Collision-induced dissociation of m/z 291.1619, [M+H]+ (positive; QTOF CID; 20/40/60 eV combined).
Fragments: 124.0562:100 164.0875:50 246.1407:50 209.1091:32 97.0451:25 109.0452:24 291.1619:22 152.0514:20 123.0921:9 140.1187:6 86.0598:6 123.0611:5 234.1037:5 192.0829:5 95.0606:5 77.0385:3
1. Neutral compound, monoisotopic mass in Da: 290.1543
2. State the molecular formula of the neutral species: C15H19FN4O
3. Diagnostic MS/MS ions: 109.0452 = fluorobenzyl
4. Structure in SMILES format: Cc1cnn(CC(C)NC(C(N)=O)c2ccc(F)cc2)c1
